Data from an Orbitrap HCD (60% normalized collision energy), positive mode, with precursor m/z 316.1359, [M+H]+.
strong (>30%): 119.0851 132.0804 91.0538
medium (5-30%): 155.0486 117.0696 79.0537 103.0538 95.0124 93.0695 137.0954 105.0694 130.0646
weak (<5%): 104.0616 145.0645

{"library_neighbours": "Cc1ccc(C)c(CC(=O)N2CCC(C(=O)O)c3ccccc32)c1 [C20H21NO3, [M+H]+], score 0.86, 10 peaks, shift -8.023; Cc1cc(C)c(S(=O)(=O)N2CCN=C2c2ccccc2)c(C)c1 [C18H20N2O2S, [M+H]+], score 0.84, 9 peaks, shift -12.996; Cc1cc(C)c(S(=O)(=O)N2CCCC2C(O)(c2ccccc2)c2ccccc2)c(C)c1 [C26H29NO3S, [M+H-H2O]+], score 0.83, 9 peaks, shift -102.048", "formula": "C18H21NO2S", "groups": "sulfonamide, benzene ring", "smiles": "Cc1ccc(S(=O)(=O)N2CCc3ccccc3C2)c(C)c1C"}
